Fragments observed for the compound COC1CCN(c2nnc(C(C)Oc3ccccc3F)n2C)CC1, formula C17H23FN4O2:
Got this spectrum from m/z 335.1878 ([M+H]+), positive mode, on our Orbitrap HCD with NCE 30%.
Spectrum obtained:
MAJOR [above 30% of base peak]: 224.1633
MODERATE [5-30%]: 138.1027; 155.1054; 209.1400 [C10H17N4O+]; 223.1557 [C11H19N4O+]; 335.1880 [C17H24FN4O2+]
MINOR [below 5%]: 140.0820; 165.1135 [C8H13N4+]; 192.1371; 193.1449 [C10H17N4+]
